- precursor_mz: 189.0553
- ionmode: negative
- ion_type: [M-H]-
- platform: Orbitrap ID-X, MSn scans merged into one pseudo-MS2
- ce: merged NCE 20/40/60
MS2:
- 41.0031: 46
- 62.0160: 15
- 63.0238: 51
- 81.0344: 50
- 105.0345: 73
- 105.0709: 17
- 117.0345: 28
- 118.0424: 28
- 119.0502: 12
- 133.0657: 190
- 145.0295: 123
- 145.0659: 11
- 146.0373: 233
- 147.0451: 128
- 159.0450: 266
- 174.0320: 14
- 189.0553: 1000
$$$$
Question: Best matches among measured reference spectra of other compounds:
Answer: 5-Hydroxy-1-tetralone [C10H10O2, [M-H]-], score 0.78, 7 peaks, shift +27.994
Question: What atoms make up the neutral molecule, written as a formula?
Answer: C11H10O3
Question: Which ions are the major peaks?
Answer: 159.0450 C10H7O2-; 146.0373 C9H6O2-; 133.0657 C9H9O-
Question: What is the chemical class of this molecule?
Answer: Phenylpropanoids and polyketides > Isocoumarins and derivatives
Question: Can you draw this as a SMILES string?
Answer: Cc1cc2c(C)cc(O)cc2c(=O)o1
Question: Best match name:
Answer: 7-Hydroxy-3,5-dimethyl-1H-isochromen-1-one
